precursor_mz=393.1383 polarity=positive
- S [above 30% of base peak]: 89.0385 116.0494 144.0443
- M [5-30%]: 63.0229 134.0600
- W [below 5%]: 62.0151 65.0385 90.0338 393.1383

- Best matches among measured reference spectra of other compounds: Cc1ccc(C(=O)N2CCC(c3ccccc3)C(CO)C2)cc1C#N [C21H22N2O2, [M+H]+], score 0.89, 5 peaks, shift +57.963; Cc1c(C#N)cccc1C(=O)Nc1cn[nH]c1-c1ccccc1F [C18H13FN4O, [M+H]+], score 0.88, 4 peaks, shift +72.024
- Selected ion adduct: [M+H]+
- What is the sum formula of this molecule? C21H20N4O2S
- Formula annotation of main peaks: 144.0443 C9H6NO+; 134.0600 C8H8NO+; 116.0494 C8H6N+; 63.0229 C5H3+
- Any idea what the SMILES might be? O=C(c1cc2ccccn2c1)N1CCCC(Cc2nc(-c3ccsc3)no2)C1
- MS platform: Orbitrap ID-X, MSn scans merged into one pseudo-MS2
- Collision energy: merged NCE 20/30/40/60
